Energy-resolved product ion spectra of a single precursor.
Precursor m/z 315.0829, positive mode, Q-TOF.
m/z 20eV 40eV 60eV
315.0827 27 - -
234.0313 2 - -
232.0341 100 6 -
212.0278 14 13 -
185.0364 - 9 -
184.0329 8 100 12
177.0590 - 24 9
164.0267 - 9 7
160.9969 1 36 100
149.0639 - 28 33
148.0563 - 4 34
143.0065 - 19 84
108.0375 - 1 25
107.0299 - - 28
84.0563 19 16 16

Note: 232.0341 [C10H9ClF2NO+] is the top peak at low CE, replaced by 160.9969 [C7H4ClF2+] once the energy is high.
ADDUCT	[M+H]+
FORMULA	C13H13ClF2N4O
SMILES	n1(CCNC(=O)C(F)(F)c2cccc(Cl)c2)cnnc1C
NAME	2-(3-chlorophenyl)-2,2-difluoro-N-[2-(3-methyl-4H-1,2,4-triazol-4-yl)ethyl]acetamide
